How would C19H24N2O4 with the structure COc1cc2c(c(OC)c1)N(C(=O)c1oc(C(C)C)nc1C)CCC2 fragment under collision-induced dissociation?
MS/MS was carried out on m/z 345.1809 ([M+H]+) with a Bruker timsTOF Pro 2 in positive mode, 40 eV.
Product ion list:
  Peak m/z  Intensity        ion
================================
   178.086       0.46 C10H12NO2+
   192.102       0.84 C11H14NO2+
   219.090       0.82
   227.094       0.27
   229.097       0.32 C13H13N2O2+
   244.121       0.59 C14H16N2O2+
   260.116       1.00 C14H16N2O3+
   345.180       0.41 C19H25N2O4+
Ion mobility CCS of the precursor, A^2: 180.0
